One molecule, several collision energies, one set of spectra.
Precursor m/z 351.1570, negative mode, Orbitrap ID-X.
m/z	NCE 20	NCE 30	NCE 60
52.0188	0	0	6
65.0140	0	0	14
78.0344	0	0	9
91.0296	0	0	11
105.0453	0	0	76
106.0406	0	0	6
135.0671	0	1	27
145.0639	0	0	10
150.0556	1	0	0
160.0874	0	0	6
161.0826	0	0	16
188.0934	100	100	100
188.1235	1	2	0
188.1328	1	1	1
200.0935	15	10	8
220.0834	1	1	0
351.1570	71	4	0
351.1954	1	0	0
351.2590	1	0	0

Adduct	[M-H]-
Fragments	200.0935 C10H10N5-; 188.0934 C9H10N5-; 161.0826 C8H9N4-; 135.0671 C6H7N4-; 105.0453 C6H5N2-; 91.0296 C5H3N2-; 65.0140 C3HN2-
Formula	C18H20N6O2
Smiles	CCc1nc(C2CN(C(=O)c3ccc(OC)cc3)Cc3cn[nH]c32)n[nH]1
Name	3-ethyl-5-[5-(4-methoxybenzoyl)-2H,4H,5H,6H,7H-pyrazolo[4,3-c]pyridin-7-yl]-4H-1,2,4-triazole
